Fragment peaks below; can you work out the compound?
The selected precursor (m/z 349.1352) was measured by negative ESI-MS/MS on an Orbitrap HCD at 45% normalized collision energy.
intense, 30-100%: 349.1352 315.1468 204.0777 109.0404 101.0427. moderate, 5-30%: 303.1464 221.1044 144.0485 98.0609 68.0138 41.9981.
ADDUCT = [M-H]-
FORMULA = C16H22N4O3S
SMILES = Cc1nc(C(=O)N2CCC(NC(=O)C3CCCSC3)C2)cc(=O)[nH]1
